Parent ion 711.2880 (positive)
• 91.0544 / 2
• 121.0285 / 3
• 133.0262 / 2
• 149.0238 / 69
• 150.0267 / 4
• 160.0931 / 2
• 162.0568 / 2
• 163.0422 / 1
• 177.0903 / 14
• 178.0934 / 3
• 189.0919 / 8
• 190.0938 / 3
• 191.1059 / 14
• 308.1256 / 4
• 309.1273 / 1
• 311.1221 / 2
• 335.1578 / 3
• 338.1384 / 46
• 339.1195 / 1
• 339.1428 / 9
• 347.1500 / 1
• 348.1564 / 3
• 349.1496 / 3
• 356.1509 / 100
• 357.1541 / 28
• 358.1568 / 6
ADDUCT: [2M+H]+
NEUTRAL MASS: 355.1420
FORMULA: C20H21NO5
PRECURSOR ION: C40H43N2O10+
FRAGMENTS: 356.1509 C20H22NO5+; 338.1384 C20H20NO4+; 308.1256 C19H18NO3+; 191.1059 C12H15O2+; 189.0919 C12H13O2+; 177.0903 C11H13O2+; 149.0238 C8H5O3+
RDBE: 11
SMILES: COc1cc(CC2CN(C(=O)c3cccc(C(=O)O)c3)C2)cc(OC)c1
INSTRUMENT: Bruker timsTOF Pro 2
COLLISION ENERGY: 40 eV
CCS: 254.5
